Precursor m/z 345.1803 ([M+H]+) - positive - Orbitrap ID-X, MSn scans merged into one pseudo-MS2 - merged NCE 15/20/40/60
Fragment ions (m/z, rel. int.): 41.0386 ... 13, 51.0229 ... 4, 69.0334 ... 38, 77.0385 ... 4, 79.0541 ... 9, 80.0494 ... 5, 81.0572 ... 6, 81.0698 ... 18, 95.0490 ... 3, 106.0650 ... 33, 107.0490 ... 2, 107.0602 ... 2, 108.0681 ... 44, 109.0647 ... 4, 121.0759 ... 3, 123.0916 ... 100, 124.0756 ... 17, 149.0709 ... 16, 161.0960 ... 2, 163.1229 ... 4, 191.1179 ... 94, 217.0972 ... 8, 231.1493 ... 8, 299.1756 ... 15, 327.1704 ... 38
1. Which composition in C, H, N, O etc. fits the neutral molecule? C19H24N2O4
2. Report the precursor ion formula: C19H25N2O4+
3. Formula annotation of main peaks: 327.1704 C19H23N2O3+; 191.1179 C11H15N2O+; 149.0709 C8H9N2O+; 124.0756 C7H10NO+; 123.0916 C7H11N2+; 106.0650 C7H8N+; 81.0698 C6H9+; 69.0334 C4H5O+
4. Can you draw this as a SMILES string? Cc1c(NC(=O)C2CC2)cccc1NC(=O)C1CCCCC1C(=O)O
